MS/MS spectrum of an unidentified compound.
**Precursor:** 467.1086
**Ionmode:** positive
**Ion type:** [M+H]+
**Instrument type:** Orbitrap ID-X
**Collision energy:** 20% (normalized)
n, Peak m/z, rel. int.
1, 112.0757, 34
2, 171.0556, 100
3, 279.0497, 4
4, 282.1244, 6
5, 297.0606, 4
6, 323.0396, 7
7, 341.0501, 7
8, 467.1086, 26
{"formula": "C23H23BrN4O2", "smiles": "Cc1cc(Br)ccc1NC(=O)C1CCN(C(=O)c2cccn2-c2cccnc2)CC1", "name": "N-(4-BROMO-2-METHYLPHENYL)-1-[1-(PYRIDIN-3-YL)-1H-PYRROLE-2-CARBONYL]PIPERIDINE-4-CARBOXAMIDE"}
